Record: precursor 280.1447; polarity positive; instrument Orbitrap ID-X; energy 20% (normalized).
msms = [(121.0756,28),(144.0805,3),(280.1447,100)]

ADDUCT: [M+H]+
CANDIDATE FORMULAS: C17H17N3O (+0.9 ppm), C7H15F2N9O (+2.4 ppm), C15H22NO2P (-5.0 ppm); 7 CHNOPSFCl formulas within 5 ppm
FORMULA: C17H17N3O
FRAGMENTS: 121.0756 C7H9N2+
RDBE: 11
SMILES: Cn1cc(C(=O)C2CCc3nc[nH]c3C2)c2ccccc21
NAME: Ramosetron
